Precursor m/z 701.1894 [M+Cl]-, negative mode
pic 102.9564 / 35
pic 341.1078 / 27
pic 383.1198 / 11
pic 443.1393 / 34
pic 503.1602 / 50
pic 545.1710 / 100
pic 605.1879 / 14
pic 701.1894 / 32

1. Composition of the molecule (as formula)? C24H42O21
2. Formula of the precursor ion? C24H42ClO21-
3. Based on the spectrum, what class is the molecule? Carbohydrates and carbohydrate conjugates
4. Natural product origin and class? Carbohydrates / Saccharides / Polysaccharides
5. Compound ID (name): Isomaltotetraose
6. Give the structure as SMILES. OCC1OC(OCC2OC(OCC3OC(OCC4OC(O)C(O)C(O)C4O)C(O)C(O)C3O)C(O)C(O)C2O)C(O)C(O)C1O
7. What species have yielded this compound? Lentinula edodes
8. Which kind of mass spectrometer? Orbitrap ID-X
9. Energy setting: 20% (normalized)
